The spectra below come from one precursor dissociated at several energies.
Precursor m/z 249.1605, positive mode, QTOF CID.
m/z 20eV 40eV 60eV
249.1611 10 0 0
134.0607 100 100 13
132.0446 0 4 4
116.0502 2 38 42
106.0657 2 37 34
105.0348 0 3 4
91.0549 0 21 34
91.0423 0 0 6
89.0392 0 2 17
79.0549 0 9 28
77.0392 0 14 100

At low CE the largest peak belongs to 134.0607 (C8H8NO+); by high CE, 77.0392 (C6H5+) is largest.
Q: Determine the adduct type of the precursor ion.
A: [M+H]+
Q: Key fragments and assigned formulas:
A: 134.0607 C8H8NO+; 116.0502 C8H6N+; 106.0657 C7H8N+; 91.0549 C7H7+; 89.0392 C7H5+; 79.0549 C6H7+; 77.0392 C6H5+
Q: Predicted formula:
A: C14H20N2O2
Q: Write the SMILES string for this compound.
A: C1COCC(CNC(=O)c2ccccc2NC)C1
